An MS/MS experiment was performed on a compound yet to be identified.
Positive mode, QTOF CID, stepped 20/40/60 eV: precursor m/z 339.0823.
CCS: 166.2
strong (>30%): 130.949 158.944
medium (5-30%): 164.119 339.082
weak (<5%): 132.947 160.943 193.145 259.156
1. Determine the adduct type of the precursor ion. [M+H]+
2. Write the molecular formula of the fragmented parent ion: C14H20BrN4O+
3. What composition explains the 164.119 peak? C9H14N3+
4. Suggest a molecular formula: C14H19BrN4O
5. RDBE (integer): 7
6. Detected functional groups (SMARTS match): secondary amine; furan; aryl bromide
7. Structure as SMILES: CC(C)c1nc2n(n1)CCCC2NCc1ccc(Br)o1
